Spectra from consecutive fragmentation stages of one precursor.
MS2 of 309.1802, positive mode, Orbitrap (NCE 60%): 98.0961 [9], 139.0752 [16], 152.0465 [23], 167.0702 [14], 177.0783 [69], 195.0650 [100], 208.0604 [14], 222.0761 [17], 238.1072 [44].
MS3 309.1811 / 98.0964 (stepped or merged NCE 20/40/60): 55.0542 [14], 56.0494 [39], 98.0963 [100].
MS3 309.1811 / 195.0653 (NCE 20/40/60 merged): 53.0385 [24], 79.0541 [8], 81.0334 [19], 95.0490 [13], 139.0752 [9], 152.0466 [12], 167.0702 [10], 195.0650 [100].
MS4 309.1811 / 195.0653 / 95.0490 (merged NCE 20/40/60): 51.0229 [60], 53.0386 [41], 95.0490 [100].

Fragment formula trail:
C16H25N2O4+, minus C10H13NO4 gives C6H12N+
C16H25N2O4+, minus C6H14N2 gives C10H11O4+
1. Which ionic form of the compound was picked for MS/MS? [M+H]+
2. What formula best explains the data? C16H24N2O4
3. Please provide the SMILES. COc1cc(C(=O)NCCN2CCCC2)cc(OC)c1OC
4. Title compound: 3,4,5-trimethoxy-N-[2-(1-pyrrolidinyl)ethyl]benzamide
